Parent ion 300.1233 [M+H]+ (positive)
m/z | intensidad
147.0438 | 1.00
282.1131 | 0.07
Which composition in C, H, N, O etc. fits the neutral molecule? C17H17NO4
State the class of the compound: Cinnamic acids and derivatives / Hydroxycinnamic acids and derivatives
What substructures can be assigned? amide, phenol, alcohol, benzene ring
Identify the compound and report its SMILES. O=C(C=Cc1ccc(O)cc1)NCC(O)c1ccc(O)cc1
Molecule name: N-trans-p-Coumaroyloctopamine
Most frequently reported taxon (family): Solanaceae
MS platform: Orbitrap ID-X
Collision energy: NCE 20%
